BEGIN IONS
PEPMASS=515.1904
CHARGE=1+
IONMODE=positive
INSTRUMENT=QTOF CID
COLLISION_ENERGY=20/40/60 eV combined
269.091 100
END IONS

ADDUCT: [2M+Na]+
FORMULA: C13H14N2O3
FRAGMENTS: 269.091 C13H14N2NaO3+
